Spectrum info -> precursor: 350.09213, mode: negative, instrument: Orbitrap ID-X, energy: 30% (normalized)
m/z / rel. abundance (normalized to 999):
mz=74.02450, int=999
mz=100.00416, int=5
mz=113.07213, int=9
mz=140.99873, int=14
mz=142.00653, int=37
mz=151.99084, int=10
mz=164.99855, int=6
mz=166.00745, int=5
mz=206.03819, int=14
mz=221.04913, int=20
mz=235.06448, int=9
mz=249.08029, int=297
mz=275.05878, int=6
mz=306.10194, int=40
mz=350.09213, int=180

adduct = [M-H]-
formula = C16H18ClN3O4
smiles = c1(Cl)ccc2oc(C3CCN(CC(=O)NCC(=O)O)CC3)nc2c1
